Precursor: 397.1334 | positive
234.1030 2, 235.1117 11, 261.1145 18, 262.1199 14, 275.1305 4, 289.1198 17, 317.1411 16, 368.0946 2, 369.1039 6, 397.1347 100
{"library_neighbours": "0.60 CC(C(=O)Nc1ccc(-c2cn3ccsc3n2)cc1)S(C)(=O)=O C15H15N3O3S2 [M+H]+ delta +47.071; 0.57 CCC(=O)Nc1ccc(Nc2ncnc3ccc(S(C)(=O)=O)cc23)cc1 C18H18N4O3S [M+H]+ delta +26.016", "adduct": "[M+H]+", "candidate_formulas": "C20H20N4O3S (+1.3 ppm), C12H24F4N4O2S2 (-3.9 ppm), C17H22Cl2N6O (+7.3 ppm); 167 CHNOPSFCl formulas within 10 ppm", "formula": "C20H20N4O3S", "neutral_losses": "C2H4 (ethylene) to 369.1039", "groups": "lactam, sulfone, aniline nitrogen, benzene ring, pyrimidine", "smiles": "CCN1C(=O)CCc2cc(Nc3ncnc4ccc(S(C)(=O)=O)cc34)ccc21", "instrument": "Bruker timsTOF Pro 2", "collision_energy": "20/40/60 eV combined", "ccs": "205.9"}
